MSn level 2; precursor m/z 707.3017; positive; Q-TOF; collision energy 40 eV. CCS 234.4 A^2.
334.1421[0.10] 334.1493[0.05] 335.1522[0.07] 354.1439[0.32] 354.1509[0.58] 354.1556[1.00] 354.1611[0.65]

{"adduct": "[2M+H]+", "formula": "C16H18F3N5O"}
